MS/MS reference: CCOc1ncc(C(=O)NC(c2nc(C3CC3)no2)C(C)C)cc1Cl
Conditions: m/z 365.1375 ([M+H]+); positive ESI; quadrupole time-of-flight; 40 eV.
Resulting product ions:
mz,intensity,formula
72.9851,3,
127.9905,9,C5H3ClNO+
155.9856,100,C6H3ClNO2+
184.0168,20,C8H7ClNO2+
Ion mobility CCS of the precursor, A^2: 192.1
